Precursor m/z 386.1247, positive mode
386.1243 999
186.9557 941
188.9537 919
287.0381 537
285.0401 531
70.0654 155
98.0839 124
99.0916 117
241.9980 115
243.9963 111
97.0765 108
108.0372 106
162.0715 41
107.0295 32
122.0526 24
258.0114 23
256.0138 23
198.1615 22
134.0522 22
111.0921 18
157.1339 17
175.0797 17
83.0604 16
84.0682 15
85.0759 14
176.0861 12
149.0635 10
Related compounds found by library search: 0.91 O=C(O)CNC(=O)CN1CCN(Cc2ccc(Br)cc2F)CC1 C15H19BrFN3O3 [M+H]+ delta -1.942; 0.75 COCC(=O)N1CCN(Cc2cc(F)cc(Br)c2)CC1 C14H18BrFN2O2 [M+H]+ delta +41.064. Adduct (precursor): [M+H]+. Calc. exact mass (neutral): 385.1165. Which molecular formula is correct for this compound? C17H25BrFN3O. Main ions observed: 285.0401 C12H15BrFN2+; 186.9557 C7H5BrF+; 70.0654 C4H8N+. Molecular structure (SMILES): O=C(CN1CCN(Cc2ccc(Br)cc2F)CC1)NC(C)CC. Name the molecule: 2-{4-[(4-bromo-2-fluorophenyl)methyl]piperazin-1-yl}-N-(butan-2-yl)acetamide. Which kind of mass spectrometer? Bruker timsTOF Pro 2. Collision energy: 20/40/60 eV combined. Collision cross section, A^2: 184.2.
